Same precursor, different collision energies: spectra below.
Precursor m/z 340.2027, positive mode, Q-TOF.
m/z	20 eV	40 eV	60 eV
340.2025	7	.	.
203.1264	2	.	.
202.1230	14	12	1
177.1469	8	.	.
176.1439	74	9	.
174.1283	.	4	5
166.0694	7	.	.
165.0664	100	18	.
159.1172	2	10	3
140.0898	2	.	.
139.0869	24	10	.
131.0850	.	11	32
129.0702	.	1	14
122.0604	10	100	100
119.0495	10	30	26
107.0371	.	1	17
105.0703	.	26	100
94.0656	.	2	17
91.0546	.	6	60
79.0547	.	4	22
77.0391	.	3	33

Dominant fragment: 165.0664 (C8H9N2O2+) at low energy, 122.0604 (C7H8NO+) at high energy.
ADDUCT	[M+H]+
FORMULA	C20H25N3O2
SMILES	COc1cccc(CNC(=O)N2CCCCC2c2ccc(C)cc2)n1
